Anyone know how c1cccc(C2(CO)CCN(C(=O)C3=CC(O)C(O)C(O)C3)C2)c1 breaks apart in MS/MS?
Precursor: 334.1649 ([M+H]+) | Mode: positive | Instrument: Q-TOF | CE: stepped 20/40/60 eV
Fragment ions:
>30%	334.1659 [C18H24NO5+], 316.1556 [C18H22NO4+]
5-30%	160.1128 [C11H14N+], 91.0548 [C7H7+], 178.1231 [C11H16NO+], 83.0501 [C5H7O+], 121.0292 [C7H5O2+], 139.0397 [C7H7O3+]
